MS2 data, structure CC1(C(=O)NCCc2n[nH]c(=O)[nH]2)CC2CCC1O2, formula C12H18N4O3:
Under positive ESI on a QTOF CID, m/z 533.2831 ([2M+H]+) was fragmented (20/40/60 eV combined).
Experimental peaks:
large, 30-100%:
111.0811 [C7H11O+] 267.1463 [C12H19N4O3+]
small, 0-5%:
129.0795 139.0756 [C8H11O2+] 249.1356 [C12H17N4O2+]
CCS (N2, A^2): 220.2
